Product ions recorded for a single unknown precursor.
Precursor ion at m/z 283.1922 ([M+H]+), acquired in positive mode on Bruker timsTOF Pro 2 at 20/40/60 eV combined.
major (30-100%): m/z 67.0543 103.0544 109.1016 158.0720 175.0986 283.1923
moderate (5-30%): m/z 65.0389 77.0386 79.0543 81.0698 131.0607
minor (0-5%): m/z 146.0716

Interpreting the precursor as [M+H]+ gives M = 283.1922 - 1.0073, i.e. 282.1849 Da.
Tolerance 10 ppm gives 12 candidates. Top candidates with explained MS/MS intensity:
C17H22N4 +1.7 ppm, 100%
C14H23FN4O -2.4 ppm, 57%
C7H20F2N10 +3.1 ppm, 55%
C17H22N4 accounts for the largest share of fragment intensity and is selected (+1.7 ppm, RDBE 9).
Subformula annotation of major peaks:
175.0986 C9H11N4+, loss of C8H12
158.0720 C9H8N3+, loss of C8H15N
109.1016 C8H13+, loss of C9H10N4
81.0698 C6H9+, loss of C11H14N4
79.0543 C6H7+, loss of C11H16N4
77.0386 C6H5+, loss of C11H18N4; phenyl
67.0543 C5H7+, loss of C12H16N4
The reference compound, c1ccc(-n2cnc(CNC3CCC4(CC3)CC4)n2)cc1, has the formula C17H22N4.
